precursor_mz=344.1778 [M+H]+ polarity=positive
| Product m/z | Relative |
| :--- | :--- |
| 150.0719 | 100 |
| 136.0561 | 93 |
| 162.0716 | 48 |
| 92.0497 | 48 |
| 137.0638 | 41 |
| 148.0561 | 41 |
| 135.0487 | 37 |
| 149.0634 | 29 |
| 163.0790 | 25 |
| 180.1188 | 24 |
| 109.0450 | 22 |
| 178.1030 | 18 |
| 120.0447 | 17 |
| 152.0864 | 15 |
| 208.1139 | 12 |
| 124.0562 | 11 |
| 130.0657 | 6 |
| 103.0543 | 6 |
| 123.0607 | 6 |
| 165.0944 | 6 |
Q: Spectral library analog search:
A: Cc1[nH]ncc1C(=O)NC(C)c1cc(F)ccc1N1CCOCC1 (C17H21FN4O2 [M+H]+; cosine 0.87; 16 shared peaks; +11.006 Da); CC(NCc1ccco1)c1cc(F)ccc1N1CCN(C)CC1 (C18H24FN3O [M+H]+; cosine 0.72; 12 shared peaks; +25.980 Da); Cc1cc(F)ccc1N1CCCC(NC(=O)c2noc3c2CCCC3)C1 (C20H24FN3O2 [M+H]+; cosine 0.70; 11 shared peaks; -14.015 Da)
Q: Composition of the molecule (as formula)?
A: C19H22FN3O2
Q: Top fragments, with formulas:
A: 162.0716 C10H9FN+; 150.0719 C9H9FN+; 137.0638 C8H8FN+; 136.0561 C8H7FN+; 92.0497 C6H6N+
Q: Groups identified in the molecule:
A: amide, aniline nitrogen, benzene ring, pyridine, morpholine, aryl fluoride
Q: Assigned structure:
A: Cc1cncc(C(=O)NC(C)c2cc(F)ccc2N2CCOCC2)c1
Q: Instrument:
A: Bruker timsTOF Pro 2
Q: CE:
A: 60 eV
Q: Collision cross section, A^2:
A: 185.0
